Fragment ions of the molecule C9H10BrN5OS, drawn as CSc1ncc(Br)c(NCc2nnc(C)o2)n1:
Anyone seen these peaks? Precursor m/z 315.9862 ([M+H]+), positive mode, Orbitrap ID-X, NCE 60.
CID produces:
61.010 (3)
85.039 (17) [C3H5N2O+]
131.944 (28)
156.939 (3) [C4H2BrN2+]
158.955 (15) [C4H4BrN2+]
183.951 (8) [C5H3BrN3+]
202.927 (100) [C5H4BrN2S+]
231.954 (62) [C6H7BrN3S+]
